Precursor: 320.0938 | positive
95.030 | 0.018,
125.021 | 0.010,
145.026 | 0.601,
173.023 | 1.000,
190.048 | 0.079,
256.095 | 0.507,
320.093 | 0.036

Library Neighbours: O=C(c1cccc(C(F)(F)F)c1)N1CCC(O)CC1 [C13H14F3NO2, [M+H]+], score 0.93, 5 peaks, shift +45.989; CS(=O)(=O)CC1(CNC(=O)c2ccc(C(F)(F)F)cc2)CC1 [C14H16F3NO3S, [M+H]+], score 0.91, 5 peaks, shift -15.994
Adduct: [M+H]+
Candidate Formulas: C17H18FNS2 (+0.2 ppm), C14H16F3NO2S (+3.6 ppm), C16H15ClFN3O (-7.0 ppm), C13H14N5O3P (+9.7 ppm); 59 CHNOPSFCl formulas within 10 ppm
Formula: C14H16F3NO2S
Precursor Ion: C14H17F3NO2S+
Fragments: 256.095 C13H13F3NO+, 190.048 C8H7F3NO+, 145.026 C7H4F3+
Smiles: CS(=O)C1(CNC(=O)c2cccc(C(F)(F)F)c2)CCC1
Instrument: Bruker timsTOF Pro 2
Collision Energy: 20/40/60 eV combined
